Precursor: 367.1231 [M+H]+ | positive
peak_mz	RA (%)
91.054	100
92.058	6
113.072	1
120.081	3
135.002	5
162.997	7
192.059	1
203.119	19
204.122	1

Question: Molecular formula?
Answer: C19H18N4O2S
Question: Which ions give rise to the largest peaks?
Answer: 203.119 C12H15N2O+, 162.997 C7H3N2OS+, 135.002 C6H3N2S+, 120.081 C8H10N+, 91.054 C7H7+
Question: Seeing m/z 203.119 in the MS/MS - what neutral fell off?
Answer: C7H4N2OS
Question: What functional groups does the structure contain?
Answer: amide; lactam; benzene ring; pyridine; thiazole
Question: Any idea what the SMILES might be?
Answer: CN(C(=O)c1nc2cccnc2s1)C1CCN(Cc2ccccc2)C1=O
Question: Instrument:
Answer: Bruker timsTOF Pro 2
Question: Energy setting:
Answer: 40 eV
Question: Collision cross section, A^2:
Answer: 185.2
